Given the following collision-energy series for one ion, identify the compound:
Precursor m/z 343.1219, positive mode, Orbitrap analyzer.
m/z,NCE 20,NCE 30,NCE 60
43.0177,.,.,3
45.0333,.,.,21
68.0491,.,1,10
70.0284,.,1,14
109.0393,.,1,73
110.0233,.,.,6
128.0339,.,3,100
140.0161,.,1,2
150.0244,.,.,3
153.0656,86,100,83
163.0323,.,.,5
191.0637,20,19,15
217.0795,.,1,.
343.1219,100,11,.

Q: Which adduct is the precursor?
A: [M+H]+
Q: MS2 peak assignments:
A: 191.0637 C10H11N2S+, 153.0656 C7H9N2O2+, 109.0393 C5H5N2O+, 70.0284 C3H4NO+, 68.0491 C4H6N+
Q: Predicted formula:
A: C17H18N4O2S
Q: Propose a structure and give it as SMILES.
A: c1(C)cc(C(=O)NCCn2nc(-c3cccs3)cc2C2CC2)no1
